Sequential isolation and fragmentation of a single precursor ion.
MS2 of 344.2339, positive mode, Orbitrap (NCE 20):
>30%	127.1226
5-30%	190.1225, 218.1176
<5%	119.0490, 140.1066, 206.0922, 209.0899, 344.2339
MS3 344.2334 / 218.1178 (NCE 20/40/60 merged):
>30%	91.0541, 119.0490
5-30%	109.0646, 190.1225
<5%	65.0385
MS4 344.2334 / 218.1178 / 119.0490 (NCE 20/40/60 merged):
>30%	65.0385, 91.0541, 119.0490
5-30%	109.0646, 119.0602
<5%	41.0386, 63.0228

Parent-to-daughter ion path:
C20H30N3O2+, minus C7H14N2 gives C13H16NO2+, minus C5H9NO gives C8H7O+
ADDUCT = [M+H]+
FORMULA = C20H29N3O2
SMILES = C1CN(C(=O)C(NC(=O)c2ccc(C)cc2)C(C)C)CC2CCCN12
